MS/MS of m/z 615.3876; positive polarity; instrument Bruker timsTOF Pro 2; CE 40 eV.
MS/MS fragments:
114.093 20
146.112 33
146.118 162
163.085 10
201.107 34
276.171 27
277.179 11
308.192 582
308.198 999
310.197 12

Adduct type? [2M+H]+
Mass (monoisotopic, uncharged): 307.1896
Predicted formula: C16H25N3O3
Groups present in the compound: amide, methoxy, pyrrolidine, pyrazole
Any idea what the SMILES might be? COCC1CC(OC)CN1C(=O)Cc1n[nH]c2c1CCCC2
